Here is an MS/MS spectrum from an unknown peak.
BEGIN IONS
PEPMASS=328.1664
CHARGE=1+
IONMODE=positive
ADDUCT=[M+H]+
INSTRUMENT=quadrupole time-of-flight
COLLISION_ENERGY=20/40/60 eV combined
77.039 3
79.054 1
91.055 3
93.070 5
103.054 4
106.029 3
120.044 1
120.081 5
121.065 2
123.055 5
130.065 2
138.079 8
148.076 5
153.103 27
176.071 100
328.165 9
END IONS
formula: C18H21N3O3
smiles: CCN(C(=O)c1cc2c([nH]c1=O)CCCC2)c1ccc(OC)nc1
